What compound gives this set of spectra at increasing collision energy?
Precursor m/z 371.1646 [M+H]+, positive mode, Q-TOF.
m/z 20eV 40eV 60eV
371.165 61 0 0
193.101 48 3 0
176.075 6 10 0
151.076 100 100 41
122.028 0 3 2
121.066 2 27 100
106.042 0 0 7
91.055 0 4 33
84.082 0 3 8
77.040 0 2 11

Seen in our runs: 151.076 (C9H11O2+) tops the low-energy scan, 121.066 (C8H9O+) tops the high-energy scan.
Fragments: 176.075 C7H14NO2S+; 151.076 C9H11O2+; 121.066 C8H9O+; 91.055 C7H7+; 77.040 C6H5+
Formula: C17H26N2O5S
Smiles: CCS(=O)(=O)N1CCC(NC(=O)Cc2ccc(OC)cc2OC)CC1
Name: 2-(2,4-dimethoxyphenyl)-N-[1-(ethanesulfonyl)piperidin-4-yl]acetamide
